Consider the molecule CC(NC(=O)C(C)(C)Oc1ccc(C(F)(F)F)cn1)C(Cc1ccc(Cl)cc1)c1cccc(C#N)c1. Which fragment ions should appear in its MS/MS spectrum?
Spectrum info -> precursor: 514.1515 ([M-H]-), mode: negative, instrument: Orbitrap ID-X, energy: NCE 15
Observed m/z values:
strong (>30%): 162.0171 [C6H3F3NO-]
medium (5-30%): 240.0582 351.1256 [C21H20ClN2O-] 428.1134 514.1498 [C27H24ClF3N3O2-]
